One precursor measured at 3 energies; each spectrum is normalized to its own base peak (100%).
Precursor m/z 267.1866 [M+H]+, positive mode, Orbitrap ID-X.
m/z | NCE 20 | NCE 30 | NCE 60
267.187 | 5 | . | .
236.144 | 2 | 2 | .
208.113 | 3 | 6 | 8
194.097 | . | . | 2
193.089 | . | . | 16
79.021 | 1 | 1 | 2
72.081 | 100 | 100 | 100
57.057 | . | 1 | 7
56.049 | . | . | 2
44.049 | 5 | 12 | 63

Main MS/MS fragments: 193.089 C14H11N+; 72.081 C4H10N+; 44.049 C2H6N+
MolecularFormula: C18H22N2
What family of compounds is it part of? Benzazepines / Dibenzazepines
Candidate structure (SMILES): CNCCCN1c2ccccc2CCc2ccccc21
Name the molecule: desipramine
